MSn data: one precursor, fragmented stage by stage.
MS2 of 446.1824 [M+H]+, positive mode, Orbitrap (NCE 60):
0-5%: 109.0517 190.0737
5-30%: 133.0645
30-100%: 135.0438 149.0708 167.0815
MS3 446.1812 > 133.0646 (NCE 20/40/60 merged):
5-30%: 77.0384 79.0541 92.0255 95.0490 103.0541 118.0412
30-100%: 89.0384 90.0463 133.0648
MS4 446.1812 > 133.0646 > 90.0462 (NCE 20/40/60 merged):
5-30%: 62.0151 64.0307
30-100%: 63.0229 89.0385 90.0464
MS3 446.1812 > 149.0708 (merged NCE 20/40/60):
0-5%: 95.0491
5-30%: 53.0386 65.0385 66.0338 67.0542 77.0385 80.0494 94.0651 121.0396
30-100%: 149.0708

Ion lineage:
C24H24N5O4+ -(C16H15N3O3)-> C8H9N2O+
Q: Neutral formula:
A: C24H23N5O4
Q: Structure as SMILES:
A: COc1ccc(-c2nnc(COc3ccc(NC(=O)c4n[nH]c5c4CCCC5)cc3)o2)cc1
